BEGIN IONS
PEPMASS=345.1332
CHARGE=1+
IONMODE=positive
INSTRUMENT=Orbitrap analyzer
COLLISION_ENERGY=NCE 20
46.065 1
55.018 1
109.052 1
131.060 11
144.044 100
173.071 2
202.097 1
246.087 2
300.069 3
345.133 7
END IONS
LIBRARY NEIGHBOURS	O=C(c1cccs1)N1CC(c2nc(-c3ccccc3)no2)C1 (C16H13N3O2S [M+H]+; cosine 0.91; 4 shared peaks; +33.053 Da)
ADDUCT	[M+H]+
NEUTRAL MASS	344.1273
CANDIDATE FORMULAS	C19H20O6 (-0.2 ppm), C17H22F2O3S (+0.4 ppm), C12H20N6O4S (-2.2 ppm), C12H26ClN2O5P (-2.5 ppm), C20H16N4O2 (-4.1 ppm); 40 CHNOPSFCl formulas within 5 ppm
FORMULA	C20H16N4O2
SMILES	O=C(c1cc2ccccc2[nH]1)N1CC(c2nc(-c3ccccc3)no2)C1
